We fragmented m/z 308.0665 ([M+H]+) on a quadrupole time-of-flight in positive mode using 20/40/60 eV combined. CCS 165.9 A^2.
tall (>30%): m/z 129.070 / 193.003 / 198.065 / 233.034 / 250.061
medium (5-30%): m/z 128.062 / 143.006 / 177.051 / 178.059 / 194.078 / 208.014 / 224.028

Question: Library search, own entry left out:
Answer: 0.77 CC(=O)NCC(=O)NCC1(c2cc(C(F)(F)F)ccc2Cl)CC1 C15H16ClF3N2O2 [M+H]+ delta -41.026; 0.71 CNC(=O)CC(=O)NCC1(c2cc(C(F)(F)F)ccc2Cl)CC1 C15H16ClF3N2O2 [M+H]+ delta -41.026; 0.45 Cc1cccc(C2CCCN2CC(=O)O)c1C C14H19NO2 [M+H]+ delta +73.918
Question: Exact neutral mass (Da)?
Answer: 307.0587
Question: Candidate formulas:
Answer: C9H14F4NO4P (-1.4 ppm), C13H13ClF3NO2 (+1.7 ppm), C9H6FN9O3 (+4.8 ppm), C16H9F4NO (-9.1 ppm), C19H11ClFN (+9.2 ppm); 64 CHNOPSFCl formulas within 10 ppm
Question: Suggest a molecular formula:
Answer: C13H13ClF3NO2
Question: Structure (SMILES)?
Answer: O=C(CO)NCC1(c2cc(C(F)(F)F)ccc2Cl)CC1
